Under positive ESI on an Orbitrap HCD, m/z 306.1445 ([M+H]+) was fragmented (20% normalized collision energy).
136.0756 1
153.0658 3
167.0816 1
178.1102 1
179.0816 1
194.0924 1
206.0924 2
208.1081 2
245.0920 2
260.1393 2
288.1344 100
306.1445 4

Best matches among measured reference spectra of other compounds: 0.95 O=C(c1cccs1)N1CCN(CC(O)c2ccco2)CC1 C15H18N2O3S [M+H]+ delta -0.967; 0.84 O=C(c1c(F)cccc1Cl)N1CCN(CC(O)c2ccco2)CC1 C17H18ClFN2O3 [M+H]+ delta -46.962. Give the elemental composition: C15H19N3O4. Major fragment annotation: 288.1344 C15H18N3O3+. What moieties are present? amide; alcohol; tertiary amine; piperazine; furan. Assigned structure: Cc1cc(C(=O)N2CCN(CC(O)c3ccco3)CC2)no1.
